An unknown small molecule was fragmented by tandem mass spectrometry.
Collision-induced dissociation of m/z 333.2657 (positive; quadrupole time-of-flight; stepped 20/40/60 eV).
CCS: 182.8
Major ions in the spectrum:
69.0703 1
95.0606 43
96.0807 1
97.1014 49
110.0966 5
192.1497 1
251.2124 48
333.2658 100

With [M+H]+ as the ion type, we get M = 333.2657 - 1.0073 = 332.2584.
Of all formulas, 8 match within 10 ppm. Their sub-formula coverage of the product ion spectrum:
C16H33FN4O2 -1.0 ppm, 38%
C19H32N4O +2.4 ppm, 100%
C17H37N2O2P -2.5 ppm, 39%
C12H29FN10 +7.1 ppm, 99%
C16H36N4OS -7.7 ppm, 38%
Since C19H32N4O explains more fragment intensity than any rival, it was chosen (+2.4 ppm, RDBE 6).
Fragment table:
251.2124 C15H27N2O+, loss of C4H6N2
110.0966 C7H12N+, loss of C12H21N3O
97.1014 C7H13+, loss of C12H20N4O
95.0606 C5H7N2+, loss of C14H26N2O
Which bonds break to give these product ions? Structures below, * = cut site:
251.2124 *CN1CCC(CCNC(=O)C2(CC)CCCC2)C1
110.0966 *CCC1CCN(C*)C1
97.1014 *C1(CC)CCCC1
95.0606 *Cc1nccn1C
Which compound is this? 1-ethyl-N-(2-{1-[(1-methyl-1H-imidazol-2-yl)methyl]pyrrolidin-3-yl}ethyl)cyclopentane-1-carboxamide, C19H32N4O, SMILES CCC1(C(=O)NCCC2CCN(Cc3nccn3C)C2)CCCC1.
